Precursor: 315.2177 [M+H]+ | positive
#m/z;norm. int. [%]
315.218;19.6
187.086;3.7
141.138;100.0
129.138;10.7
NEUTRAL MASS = 314.2107
CANDIDATE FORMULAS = C18H26N4O (-0.8 ppm), C10H28ClFN8 (-1.7 ppm), C13H26F4N4 (+3.4 ppm), C17H30O5 (+3.5 ppm), C15H27FN4O2 (-4.4 ppm); 8 CHNOPSFCl formulas within 5 ppm
FORMULA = C18H26N4O
SMILES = Cc1ccc(-c2noc(CCN3CCN(C(C)C)CC3)n2)cc1
INSTRUMENT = Orbitrap ID-X
COLLISION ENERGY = NCE 20%
